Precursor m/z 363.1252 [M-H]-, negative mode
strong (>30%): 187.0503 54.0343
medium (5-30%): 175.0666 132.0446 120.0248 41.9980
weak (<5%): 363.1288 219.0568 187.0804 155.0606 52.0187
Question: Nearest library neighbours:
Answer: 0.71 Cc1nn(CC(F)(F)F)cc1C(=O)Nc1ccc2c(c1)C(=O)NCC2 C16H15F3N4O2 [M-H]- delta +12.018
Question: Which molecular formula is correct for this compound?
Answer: C20H17FN4O2
Question: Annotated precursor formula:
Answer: C20H16FN4O2-
Question: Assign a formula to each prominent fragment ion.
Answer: 187.0503 C10H7N2O2-, 175.0666 C10H8FN2-, 54.0343 C3H4N-
Question: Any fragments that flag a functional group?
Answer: 41.9980 = cyanate
Question: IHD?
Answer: 14
Question: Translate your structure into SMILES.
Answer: Cn1nc(-c2ccc(F)cc2)cc1C(=O)Nc1ccc2c(c1)C(=O)NCC2
Question: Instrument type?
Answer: Orbitrap ID-X
Question: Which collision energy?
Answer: NCE 45%
